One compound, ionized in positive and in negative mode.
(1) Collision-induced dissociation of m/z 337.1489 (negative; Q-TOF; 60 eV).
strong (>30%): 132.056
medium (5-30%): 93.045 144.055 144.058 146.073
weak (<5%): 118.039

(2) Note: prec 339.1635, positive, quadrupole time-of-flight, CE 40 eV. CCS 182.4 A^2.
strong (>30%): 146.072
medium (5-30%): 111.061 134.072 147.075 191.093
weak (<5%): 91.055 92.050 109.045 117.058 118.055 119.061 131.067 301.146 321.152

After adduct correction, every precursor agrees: 338.1562 from 337.1489 as [M-H]-, 338.1562 from 339.1635 as [M+H]+.
- What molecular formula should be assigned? C16H20F2N4O2
- Major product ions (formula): from the [M+H]+ precursor, 191.093 C9H11N4O+; 134.072 C7H8N3+; 111.061 C7H8F+
- Proposed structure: Cc1nn(CC(=O)NCC2(O)CCC(F)(F)CC2)c2ncccc12
- What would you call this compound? N-[(4,4-difluoro-1-hydroxycyclohexyl)methyl]-2-{3-methyl-1H-pyrazolo[3,4-b]pyridin-1-yl}acetamide
